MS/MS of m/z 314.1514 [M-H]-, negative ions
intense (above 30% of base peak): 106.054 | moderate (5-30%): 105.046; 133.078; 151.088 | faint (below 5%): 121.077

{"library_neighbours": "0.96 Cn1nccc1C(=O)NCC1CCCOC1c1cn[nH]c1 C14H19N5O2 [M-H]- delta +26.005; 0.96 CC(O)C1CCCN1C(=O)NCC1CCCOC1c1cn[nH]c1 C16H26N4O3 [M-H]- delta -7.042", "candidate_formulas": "C17H21N3O3 (+1.2 ppm), C9H25N5O5S (+3.3 ppm), C9H26ClN7OS (-6.8 ppm), C17H24ClF2N (+6.8 ppm), C17H21F4N (-7.4 ppm); 34 CHNOPSFCl formulas within 10 ppm", "formula": "C17H21N3O3", "fragments": "151.088 C8H11N2O-; 133.078 C8H9N2-; 106.054 C6H6N2-; 105.046 C6H5N2-", "smiles": "O=C(NCc1cccc(CO)c1)C1CCCOC1c1cn[nH]c1", "instrument": "Bruker timsTOF Pro 2", "collision_energy": "60 eV", "ccs": "172.6"}
